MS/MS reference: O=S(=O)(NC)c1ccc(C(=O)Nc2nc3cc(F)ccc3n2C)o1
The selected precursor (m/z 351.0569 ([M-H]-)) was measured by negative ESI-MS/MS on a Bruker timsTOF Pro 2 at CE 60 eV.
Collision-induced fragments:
strong (>30%): 80.9643 81.0215 93.9965 [CH4NO2S-] 149.0393 164.0638 [C8H7FN3-]
medium (5-30%): 63.9614 [O2S-] 64.9697 [HO2S-] 79.9571 [O3S-] 90.9856 92.9885 [CH3NO2S-] 144.9826 162.0465 [C8H5FN3-]
CCS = 173.6
